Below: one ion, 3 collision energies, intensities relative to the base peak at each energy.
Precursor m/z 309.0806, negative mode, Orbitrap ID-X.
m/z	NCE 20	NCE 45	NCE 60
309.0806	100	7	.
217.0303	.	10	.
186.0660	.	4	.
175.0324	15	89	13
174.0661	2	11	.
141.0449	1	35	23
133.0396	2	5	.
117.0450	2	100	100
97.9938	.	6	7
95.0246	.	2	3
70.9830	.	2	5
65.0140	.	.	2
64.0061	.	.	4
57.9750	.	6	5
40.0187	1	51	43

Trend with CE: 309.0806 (C16H13N4OS-) dominant early, 117.0450 (C7H5N2-) dominant late.
1. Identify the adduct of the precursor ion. [M-H]-
2. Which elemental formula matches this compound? C16H14N4OS
3. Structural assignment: O=C(NCc1ccncc1)c1csc(Nc2ccccc2)n1
